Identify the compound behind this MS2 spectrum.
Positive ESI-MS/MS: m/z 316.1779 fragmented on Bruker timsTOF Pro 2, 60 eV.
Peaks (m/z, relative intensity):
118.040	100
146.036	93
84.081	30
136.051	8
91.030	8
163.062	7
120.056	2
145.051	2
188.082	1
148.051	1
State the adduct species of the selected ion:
[M+H]+
Q: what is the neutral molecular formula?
C16H21N5O2
Library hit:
N-(2-oxoazepan-3-yl)-1-(propan-2-yl)-1H-pyrazolo[3,4-b]pyridine-5-carboxamide
Candidate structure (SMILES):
CC(C)n1ncc2cc(C(=O)NC3CCCCNC3=O)cnc21
